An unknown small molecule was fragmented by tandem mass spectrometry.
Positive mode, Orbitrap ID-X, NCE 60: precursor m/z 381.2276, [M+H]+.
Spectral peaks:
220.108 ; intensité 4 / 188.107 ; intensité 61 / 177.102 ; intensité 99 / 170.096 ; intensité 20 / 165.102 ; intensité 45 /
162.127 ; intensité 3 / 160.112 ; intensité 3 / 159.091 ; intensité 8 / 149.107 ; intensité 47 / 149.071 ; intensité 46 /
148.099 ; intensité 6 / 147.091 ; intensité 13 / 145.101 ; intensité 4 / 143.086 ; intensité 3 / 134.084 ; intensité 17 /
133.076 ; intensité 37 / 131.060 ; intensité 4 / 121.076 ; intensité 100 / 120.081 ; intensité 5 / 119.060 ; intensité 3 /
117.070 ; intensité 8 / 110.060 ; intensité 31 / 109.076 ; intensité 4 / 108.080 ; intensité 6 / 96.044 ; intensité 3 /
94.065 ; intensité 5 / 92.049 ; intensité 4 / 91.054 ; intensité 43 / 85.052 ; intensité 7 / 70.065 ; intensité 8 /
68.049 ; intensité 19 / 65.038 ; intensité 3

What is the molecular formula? C22H28N4O2
Molecular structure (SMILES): O=C(NCc1cccnc1N1CCOCC1)N1CCCC1Cc1ccccc1
